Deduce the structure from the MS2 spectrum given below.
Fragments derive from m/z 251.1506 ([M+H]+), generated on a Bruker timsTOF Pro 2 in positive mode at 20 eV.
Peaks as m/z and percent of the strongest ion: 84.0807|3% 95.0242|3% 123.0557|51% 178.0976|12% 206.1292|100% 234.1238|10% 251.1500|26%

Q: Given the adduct [M+H]+, what is the neutral mass? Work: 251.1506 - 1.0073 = 250.1433 Da.
Accurate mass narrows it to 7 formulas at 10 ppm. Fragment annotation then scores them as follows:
C12H18N4O2 +1.4 ppm, 100%
C9H19FN4O3 -3.2 ppm, 63%
C7H19ClN8 +4.8 ppm, 44%
Fragments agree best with C12H18N4O2, which has 6 rings plus double bonds and a +1.4 ppm error.
What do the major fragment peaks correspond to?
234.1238 C12H16N3O2+, loss of ammonia (H3N)
206.1292 C11H16N3O+, loss of formamide (or NH3 + CO) (CH3NO)
178.0976 C9H12N3O+, loss of C3H7NO
123.0557 C6H7N2O+, loss of C6H12N2O
Top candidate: 1-(1-ethyl-1H-pyrazole-5-carbonyl)piperidine-2-carboxamide, C12H18N4O2, SMILES CCn1nccc1C(=O)N1CCCCC1C(N)=O
